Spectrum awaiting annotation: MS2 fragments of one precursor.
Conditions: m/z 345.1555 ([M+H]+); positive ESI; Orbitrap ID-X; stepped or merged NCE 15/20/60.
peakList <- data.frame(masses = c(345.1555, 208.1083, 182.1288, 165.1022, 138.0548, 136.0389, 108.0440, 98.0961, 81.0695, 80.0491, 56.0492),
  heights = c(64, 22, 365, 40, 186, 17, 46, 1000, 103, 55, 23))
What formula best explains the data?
C17H20N4O4
Molecular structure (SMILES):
c12cc(NC(=O)NC3(c4nc(C)no4)CCCCC3)ccc1OCO2
